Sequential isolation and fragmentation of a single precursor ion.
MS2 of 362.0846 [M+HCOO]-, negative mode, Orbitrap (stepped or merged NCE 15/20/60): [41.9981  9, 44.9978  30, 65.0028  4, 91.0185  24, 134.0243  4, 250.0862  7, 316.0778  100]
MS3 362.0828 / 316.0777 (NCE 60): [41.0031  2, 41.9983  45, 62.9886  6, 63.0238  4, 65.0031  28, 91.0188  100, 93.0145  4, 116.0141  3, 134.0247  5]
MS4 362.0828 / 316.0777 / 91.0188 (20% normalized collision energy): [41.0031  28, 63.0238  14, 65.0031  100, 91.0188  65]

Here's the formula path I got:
C18H14F2NO5-, minus CH2O2 gives C17H12F2NO3-, minus C11H9F2NO2 gives C6H3O-
Formula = C17H13F2NO3
Smiles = O=C(NC1Cc2ccccc2C1)c1ccc2c(c1)OC(F)(F)O2
